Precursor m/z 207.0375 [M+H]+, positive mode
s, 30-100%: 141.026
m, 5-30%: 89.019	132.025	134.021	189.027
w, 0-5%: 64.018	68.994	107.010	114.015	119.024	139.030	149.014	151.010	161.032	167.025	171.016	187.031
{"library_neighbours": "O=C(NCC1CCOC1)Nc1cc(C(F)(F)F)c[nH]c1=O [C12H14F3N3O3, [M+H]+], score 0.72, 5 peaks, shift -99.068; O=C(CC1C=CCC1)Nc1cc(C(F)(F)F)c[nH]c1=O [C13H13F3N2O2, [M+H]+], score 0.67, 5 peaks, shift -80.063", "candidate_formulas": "C7H5F3N2O2 (-0.4 ppm), C12H8ClF (+1.8 ppm), C5H10N4OS2 (+3.0 ppm), C9H9ClF2O (-3.8 ppm); 5 CHNOPSFCl formulas within 5 ppm", "formula": "C7H5F3N2O2", "precursor_ion": "C7H6F3N2O2+", "fragments": "189.027 C7H4F3N2O+, 141.026 C6H3F2N2+", "groups": "carboxylic acid; pyridine; trifluoromethyl", "smiles": "Nc1nccc(C(F)(F)F)c1C(=O)O", "name": "2-AMINO-4-(TRIFLUOROMETHYL)NICOTINIC ACID", "instrument": "Orbitrap ID-X", "collision_energy": "60% (normalized)"}
